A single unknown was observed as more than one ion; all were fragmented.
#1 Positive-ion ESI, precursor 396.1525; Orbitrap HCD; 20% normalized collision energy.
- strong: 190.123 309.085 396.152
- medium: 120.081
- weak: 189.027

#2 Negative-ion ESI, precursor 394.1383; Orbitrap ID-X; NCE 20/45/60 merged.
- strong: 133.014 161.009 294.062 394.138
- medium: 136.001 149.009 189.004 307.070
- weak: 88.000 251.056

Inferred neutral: 395.1452 from 396.1525 as [M+H]+; 395.1456 from 394.1383 as [M-H]-
1. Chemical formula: C19H20F3N3O3
2. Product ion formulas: from the [M+H]+ precursor, 309.085 C15H12F3N2O2+, 190.123 C12H16NO+, 120.081 C8H10N+
3. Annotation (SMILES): O=C(NC(CN1CCOCC1)c1ccccc1)c1cc(C(F)(F)F)c[nH]c1=O
